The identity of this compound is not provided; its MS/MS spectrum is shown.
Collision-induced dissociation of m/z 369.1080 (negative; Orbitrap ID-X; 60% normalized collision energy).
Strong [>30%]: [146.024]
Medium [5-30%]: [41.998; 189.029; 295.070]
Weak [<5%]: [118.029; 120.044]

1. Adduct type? [M-H]-
2. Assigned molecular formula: C19H18N2O6
3. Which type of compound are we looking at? Organic acids and derivatives > Carboxylic acids and derivatives
4. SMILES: c1cc(O)ccc1C(NC(=O)c1cc2c(OC)ccc(OC)c2[nH]1)C(=O)O
